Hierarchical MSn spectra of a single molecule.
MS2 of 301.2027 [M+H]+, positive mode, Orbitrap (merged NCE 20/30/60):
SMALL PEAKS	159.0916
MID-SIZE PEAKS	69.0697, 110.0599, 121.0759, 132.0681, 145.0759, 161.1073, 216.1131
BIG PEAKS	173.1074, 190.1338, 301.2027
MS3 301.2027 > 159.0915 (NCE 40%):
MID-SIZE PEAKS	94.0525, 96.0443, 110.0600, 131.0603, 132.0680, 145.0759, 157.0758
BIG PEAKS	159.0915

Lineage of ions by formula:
C17H25N4O+ -(C7H14N2O)-> C10H11N2+
Q: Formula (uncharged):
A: C17H24N4O
Q: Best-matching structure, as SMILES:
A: CC(NC(=O)N1Cc2cccnc2N2CCCC2C1)C1CC1
